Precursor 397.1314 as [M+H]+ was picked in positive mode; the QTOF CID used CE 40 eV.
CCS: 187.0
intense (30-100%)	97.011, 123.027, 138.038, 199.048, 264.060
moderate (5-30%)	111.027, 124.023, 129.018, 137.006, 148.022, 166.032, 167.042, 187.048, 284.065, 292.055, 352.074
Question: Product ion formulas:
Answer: 352.074 C16H13F3N3OS+, 292.055 C16H10N3OS+, 199.048 C9H6F3N2+, 187.048 C8H6F3N2+, 167.042 C8H5F2N2+, 166.032 C8H8NOS+, 138.038 C7H8NS+, 123.027 C7H7S+
Question: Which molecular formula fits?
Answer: C18H19F3N4OS
Question: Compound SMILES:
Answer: FC(F)(F)c1nc2ccccc2n1CC(=O)NCC(c1cccs1)N(C)C
